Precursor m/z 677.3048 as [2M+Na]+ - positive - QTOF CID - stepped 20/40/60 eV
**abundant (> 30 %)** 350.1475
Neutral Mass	327.1583
Formula	C18H21N3O3
Precursor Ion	C36H42N6NaO6+
Fragments	350.1475 C18H21N3NaO3+
